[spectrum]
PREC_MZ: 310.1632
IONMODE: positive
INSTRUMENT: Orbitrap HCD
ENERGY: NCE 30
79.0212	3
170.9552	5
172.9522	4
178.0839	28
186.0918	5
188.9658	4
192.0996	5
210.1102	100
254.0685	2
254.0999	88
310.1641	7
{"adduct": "[M+Na]+", "candidate_formulas": "C15H29NS2 (-0.6 ppm), C10H21F4N5 (+2.3 ppm), C14H25NO5 (+2.5 ppm), C7H23ClFN9 (-3.2 ppm); 5 CHNOPSFCl formulas within 5 ppm", "formula": "C14H25NO5", "fragments": "254.0999 C10H17NNaO5+; 210.1102 C9H17NNaO3+; 192.0996 C9H15NNaO2+; 178.0839 C8H13NNaO2+", "neutral_losses": "C4H8 (butene) to 254.0999; C5H8O2 (a Boc group, as isobutene + CO2) to 210.1102", "smiles": "COC(=O)C(C)C(O)C1CCCN1C(=O)OC(C)(C)C", "name": "N-Boc-dolaproine-methyl"}
